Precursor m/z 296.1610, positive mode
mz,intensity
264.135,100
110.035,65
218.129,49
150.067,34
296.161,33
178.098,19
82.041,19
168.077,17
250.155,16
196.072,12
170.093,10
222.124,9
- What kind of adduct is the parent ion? [M+H]+
- What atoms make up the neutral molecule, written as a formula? C14H21N3O4
- Library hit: 2-{4-[2-(1-methoxycyclobutyl)acetamido]-1H-pyrazol-1-yl}-2-methylpropanoic acid
- Write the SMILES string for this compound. COC1(CC(=O)Nc2cnn(C(C)(C)C(=O)O)c2)CCC1
- MS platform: Bruker timsTOF Pro 2
- Which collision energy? stepped 20/40/60 eV
- Collision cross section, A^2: 175.4
